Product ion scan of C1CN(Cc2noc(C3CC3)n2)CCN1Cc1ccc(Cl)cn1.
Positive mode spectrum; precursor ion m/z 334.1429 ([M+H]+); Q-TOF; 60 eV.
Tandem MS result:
HIGH [>30%]: [98.0843 [C5H10N2+] / 83.0603 [C4H7N2+]]
MID [5-30%]: [126.0109 [C6H5ClN+] / 97.0764 [C5H9N2+] / 140.0269 [C7H7ClN+] / 117.0577 [C8H7N+] / 152.0268 [C8H7ClN+] / 90.0341 [C6H4N+] / 70.0649 [C4H8N+] / 167.0376 [C8H8ClN2+]]
LOW [<5%]: [181.0533 [C9H10ClN2+] / 82.0652 [C5H8N+] / 111.0925 [C6H11N2+]]
